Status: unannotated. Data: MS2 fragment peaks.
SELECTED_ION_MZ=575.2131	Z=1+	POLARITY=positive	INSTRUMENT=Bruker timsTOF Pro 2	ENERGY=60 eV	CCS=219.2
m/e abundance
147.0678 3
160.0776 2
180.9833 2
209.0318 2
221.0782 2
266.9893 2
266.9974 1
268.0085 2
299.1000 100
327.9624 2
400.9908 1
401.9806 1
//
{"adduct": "[2M+Na]+", "formula": "C14H16N2O4", "smiles": "COc1cccc(NC(=O)CCN2C(=O)CCC2=O)c1"}
